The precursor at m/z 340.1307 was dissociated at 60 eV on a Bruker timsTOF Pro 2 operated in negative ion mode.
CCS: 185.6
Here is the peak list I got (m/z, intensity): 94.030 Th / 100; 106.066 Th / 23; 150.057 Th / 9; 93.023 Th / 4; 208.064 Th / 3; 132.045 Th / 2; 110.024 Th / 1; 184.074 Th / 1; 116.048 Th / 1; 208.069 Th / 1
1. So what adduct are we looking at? [M-H]-
2. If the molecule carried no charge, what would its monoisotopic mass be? 341.1376
3. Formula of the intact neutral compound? C18H19N3O4
4. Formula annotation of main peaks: 208.064 C13H8N2O-, 106.066 C7H8N-, 94.030 C5H4NO-, 93.023 C5H3NO-
5. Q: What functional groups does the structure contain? amide; benzene ring; pyridine; morpholine
6. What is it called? 6-hydroxy-N-[2-methyl-3-(morpholine-4-carbonyl)phenyl]pyridine-3-carboxamide
7. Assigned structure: Cc1c(NC(=O)c2ccc(O)nc2)cccc1C(=O)N1CCOCC1
